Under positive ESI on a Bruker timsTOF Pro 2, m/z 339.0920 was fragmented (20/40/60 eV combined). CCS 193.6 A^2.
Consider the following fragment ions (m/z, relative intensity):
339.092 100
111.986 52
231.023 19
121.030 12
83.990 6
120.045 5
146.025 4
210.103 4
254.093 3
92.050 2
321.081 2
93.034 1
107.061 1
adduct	[M+H]+
formula	C17H14N4O2S
smiles	O=C(NCc1ccncc1)c1ccc(NC(=O)c2cscn2)cc1
